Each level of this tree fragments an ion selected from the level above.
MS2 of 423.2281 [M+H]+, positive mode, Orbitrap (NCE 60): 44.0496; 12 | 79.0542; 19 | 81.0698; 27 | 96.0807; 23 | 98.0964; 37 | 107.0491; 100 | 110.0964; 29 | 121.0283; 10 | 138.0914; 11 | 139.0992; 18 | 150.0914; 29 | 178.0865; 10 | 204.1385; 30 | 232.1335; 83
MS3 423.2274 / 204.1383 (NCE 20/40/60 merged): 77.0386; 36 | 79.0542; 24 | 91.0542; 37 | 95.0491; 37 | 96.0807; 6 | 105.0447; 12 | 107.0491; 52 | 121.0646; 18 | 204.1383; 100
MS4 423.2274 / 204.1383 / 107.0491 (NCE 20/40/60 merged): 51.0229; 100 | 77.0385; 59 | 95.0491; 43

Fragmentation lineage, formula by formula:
C25H31N2O4+, minus C12H13NO3 gives C13H18NO+, minus C6H11N gives C7H7O+
Formula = C25H30N2O4
Smiles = O=C(COc1ccccc1)N1CCCC(COc2ccc(C(=O)N3CCCC3)cc2)C1
Name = 2-PHENOXY-1-(3-{[4-(PYRROLIDINE-1-CARBONYL)PHENOXY]METHYL}PIPERIDIN-1-YL)ETHAN-1-ONE
